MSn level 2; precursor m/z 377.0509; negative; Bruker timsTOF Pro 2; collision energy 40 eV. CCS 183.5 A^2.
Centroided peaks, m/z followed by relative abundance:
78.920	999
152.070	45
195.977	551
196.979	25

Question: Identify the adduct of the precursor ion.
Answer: [M-H]-
Question: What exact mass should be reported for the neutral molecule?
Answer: 378.0579
Question: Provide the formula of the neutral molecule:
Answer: C17H19BrN2O3
Question: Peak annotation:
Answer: 195.977 C8H7BrN-, 152.070 C8H10NO2-, 78.920 Br-
Question: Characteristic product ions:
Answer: 78.920 = bromide
Question: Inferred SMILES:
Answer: O=C(O)C1CCC(C(=O)N2CCc3ccc(Br)cc32)N1C1CC1
